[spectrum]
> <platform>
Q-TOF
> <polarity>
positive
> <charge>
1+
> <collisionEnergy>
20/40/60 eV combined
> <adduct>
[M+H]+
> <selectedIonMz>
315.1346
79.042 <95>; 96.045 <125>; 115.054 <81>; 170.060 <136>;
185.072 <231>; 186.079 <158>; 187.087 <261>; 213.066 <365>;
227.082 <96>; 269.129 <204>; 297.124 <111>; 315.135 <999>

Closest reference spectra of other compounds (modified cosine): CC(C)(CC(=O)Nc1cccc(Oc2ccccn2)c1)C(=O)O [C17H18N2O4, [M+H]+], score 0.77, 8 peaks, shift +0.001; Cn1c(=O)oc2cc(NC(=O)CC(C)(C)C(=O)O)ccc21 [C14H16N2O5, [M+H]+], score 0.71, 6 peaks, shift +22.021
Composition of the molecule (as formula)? C17H18N2O4
Precursor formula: C17H19N2O4+
Assigned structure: c1(Oc2cccc(NC(=O)CC(C)(C)C(=O)O)c2)ccncc1
